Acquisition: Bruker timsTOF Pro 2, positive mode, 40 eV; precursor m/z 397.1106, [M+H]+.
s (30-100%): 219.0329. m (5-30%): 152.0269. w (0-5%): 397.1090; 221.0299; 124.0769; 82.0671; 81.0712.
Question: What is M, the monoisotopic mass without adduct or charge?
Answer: 396.1023
Question: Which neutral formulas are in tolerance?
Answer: C14H16N6O8 (+0.9 ppm), C17H21ClN4O3S (+2.6 ppm), C15H12F4N8O (-9.3 ppm), C13H17ClN10OS (+9.4 ppm); 199 CHNOPSFCl formulas within 10 ppm
Question: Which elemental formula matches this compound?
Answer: C17H21ClN4O3S
Question: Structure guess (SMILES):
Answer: O=C(c1cnn(-c2ccccc2Cl)c1C)N1CCC(CS(N)(=O)=O)CC1
